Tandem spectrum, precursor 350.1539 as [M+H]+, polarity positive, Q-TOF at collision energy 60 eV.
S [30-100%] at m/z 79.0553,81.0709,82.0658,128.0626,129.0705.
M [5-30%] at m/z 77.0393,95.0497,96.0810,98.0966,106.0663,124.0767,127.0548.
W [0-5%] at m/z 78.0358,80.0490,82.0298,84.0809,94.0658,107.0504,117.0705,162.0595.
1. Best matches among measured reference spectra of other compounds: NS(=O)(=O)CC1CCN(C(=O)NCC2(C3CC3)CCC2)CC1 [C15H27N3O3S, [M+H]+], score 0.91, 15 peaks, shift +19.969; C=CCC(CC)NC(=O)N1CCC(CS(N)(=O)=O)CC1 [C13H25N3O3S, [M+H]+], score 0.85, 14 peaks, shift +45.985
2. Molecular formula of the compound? C17H23N3O3S
3. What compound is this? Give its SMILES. C1CC(CS(N)(=O)=O)CCN1C(=O)NC1C2Cc3ccccc3C21
